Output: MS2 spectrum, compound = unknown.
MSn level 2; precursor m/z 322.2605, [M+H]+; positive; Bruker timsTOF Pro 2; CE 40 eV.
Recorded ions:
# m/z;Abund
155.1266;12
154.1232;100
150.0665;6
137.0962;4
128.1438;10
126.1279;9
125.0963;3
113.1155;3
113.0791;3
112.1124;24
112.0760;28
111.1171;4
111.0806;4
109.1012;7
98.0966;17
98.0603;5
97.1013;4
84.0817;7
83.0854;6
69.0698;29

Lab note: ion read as [M+H]+, so M = 322.2605 - 1.0073 = 321.2532 Da.
The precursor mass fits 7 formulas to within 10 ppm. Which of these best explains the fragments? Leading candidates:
C17H31N5O +1.1 ppm, 92%
C14H32FN5O2 -2.4 ppm, 36%
C15H36N3O2P -4.0 ppm, 36%
C14H35N5OS -9.4 ppm, 36%
Final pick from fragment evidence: C17H31N5O, at +1.1 ppm, RDBE 5.
Identify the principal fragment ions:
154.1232 C9H16NO+, loss of C8H16N4
112.1124 C7H14N+, loss of C10H18N4O
112.0760 C6H10NO+, loss of C11H22N4
98.0966 C6H12N+, loss of C11H20N4O
69.0698 C5H9+, loss of C12H23N5O
What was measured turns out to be CC(C)C1CCN(C(=O)NCC(c2cnn(C)c2)N(C)C)CC1, i.e. C17H31N5O.
